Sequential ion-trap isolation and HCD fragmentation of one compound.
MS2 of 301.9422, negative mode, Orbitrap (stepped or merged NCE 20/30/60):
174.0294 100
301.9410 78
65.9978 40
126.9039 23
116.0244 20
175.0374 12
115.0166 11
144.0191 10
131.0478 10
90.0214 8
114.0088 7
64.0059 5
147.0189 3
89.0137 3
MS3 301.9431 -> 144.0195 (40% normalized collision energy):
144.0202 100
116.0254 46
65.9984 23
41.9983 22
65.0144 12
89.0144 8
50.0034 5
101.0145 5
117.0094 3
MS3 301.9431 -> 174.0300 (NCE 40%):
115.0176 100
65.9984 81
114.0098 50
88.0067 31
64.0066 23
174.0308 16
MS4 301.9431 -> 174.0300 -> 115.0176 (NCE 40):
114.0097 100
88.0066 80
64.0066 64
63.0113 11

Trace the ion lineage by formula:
C8H5IN3O2- -(CH3IO)-> C7H2N3O-
C8H5IN3O2- -(HI)-> C8H4N3O2- -(C2H3O2)-> C6HN3-
Adduct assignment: [M-H]-
Which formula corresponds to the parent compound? C8H6IN3O2
Compound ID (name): METHYL 3-IODO-1H-PYRAZOLO[3,4-B]PYRIDINE-5-CARBOXYLATE
2D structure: COC(=O)c1cnc2n[nH]c(I)c2c1
